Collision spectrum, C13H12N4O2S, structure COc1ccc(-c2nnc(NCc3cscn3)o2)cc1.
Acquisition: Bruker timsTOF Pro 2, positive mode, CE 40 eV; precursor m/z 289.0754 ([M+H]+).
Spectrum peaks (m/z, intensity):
70.995	11
77.039	3	C6H5+
98.006	44	C4H4NS+
100.002	3
103.042	7
133.053	100
142.087	3
147.056	4	C8H7N2O+
149.071	6	C8H9N2O+
175.050	3	C9H7N2O2+
192.078	2	C9H10N3O2+
CCS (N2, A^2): 164.1
